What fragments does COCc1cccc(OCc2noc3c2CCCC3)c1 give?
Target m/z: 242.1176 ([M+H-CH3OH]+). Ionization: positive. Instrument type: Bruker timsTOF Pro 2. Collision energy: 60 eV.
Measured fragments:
strong (>30%): 77.0389 [C6H5+] 91.0547 [C7H7+] 115.0547 117.0599 128.0600 130.0664 [C9H8N+] 154.0663 [C11H8N+] 210.0921 [C14H12NO+] 212.1075 [C14H14NO+]
medium (5-30%): 168.0813 [C12H10N+] 169.0891 [C12H11N+] 184.0757 [C12H10NO+]
Ion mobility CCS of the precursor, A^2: 151.2
